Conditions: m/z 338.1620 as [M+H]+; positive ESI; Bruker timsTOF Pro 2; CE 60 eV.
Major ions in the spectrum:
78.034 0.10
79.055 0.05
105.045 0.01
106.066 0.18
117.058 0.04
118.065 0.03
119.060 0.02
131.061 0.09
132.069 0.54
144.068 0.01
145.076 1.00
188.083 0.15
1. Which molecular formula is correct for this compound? C18H19N5O2
2. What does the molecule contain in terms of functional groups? amide, urea, benzene ring, pyridine, imidazole
3. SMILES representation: NC(=O)C(NC(=O)NCCc1cn2ccccc2n1)c1ccccc1
4. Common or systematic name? 2-{[(2-{imidazo[1,2-a]pyridin-2-yl}ethyl)carbamoyl]amino}-2-phenylacetamide
